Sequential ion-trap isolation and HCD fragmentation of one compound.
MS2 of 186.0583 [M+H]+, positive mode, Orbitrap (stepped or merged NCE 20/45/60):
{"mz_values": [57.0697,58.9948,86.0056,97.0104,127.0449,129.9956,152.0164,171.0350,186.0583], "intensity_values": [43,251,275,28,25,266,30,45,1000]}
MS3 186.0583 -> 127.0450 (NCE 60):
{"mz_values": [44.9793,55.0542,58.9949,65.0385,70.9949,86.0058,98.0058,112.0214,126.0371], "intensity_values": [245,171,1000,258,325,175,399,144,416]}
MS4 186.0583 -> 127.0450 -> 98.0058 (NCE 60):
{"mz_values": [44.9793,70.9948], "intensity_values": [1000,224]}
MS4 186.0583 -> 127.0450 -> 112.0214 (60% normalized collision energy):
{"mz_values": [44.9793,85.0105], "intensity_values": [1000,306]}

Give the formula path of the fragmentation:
C8H12NO2S+ -(C2H3O2)-> C6H9NS+ -(C2H5)-> C4H4NS+
C8H12NO2S+ -(C2H3O2)-> C6H9NS+ -(CH3)-> C5H6NS+
Molecular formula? C8H11NO2S
Which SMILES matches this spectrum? CC(C)(C)c1ncsc1C(=O)O
